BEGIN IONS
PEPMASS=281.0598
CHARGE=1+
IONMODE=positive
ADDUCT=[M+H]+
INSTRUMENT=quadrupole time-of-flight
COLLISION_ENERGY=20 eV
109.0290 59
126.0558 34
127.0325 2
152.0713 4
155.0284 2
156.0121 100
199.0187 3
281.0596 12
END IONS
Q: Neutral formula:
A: C12H12N2O4S
Q: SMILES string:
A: o1c(C)ccc1C(=O)NC(C)c1ncc(C(=O)O)s1
